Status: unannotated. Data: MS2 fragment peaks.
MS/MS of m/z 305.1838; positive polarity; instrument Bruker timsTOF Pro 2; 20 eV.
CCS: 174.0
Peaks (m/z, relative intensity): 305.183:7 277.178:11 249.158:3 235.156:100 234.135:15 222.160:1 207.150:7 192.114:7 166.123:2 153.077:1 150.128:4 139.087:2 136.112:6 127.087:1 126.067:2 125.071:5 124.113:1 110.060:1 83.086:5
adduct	[M+H]+
fragments	249.158 C10H17N8+; 235.156 C12H19N4O+; 192.114 C10H14N3O+; 83.086 C6H11+
formula	C13H20N8O
rdbe	8
smiles	Cc1c(C(=O)NCCn2ncnn2)nnn1CC1CCCC1
